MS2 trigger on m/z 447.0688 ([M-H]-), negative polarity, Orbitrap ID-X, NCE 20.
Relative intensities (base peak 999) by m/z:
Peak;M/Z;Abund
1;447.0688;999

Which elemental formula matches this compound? C21H16N6O2S2.
